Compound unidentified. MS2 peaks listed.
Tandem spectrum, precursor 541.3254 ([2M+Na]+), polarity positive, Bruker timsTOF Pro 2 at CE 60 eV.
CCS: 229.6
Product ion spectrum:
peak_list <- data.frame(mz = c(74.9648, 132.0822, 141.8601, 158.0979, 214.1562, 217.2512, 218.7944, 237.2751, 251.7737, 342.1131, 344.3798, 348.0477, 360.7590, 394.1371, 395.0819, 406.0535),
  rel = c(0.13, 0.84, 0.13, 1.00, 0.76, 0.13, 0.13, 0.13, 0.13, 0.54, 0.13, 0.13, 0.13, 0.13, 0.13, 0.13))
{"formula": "C15H21N3O", "groups": "alcohol, benzene ring", "smiles": "CCC(C)(O)Cc1cn(-c2c(C)cccc2C)nn1"}
